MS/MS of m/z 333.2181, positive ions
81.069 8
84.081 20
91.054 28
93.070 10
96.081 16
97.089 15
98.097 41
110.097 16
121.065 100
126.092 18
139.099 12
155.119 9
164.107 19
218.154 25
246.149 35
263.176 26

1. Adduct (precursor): [M+H]+
2. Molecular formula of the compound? C19H28N2O3
3. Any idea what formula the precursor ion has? C19H29N2O3+
4. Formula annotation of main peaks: 263.176 C15H23N2O2+, 246.149 C15H20NO2+, 121.065 C8H9O+, 98.097 C6H12N+, 91.054 C7H7+
5. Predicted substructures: amide, benzene ring, piperidine
6. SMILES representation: C(=O)(COc1cccc(C)c1)N1CCCC(CNC(=O)CCC)C1
7. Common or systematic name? N-({1-[2-(3-methylphenoxy)acetyl]piperidin-3-yl}methyl)butanamide
8. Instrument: Bruker timsTOF Pro 2
9. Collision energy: 40 eV
10. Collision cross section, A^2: 183.7
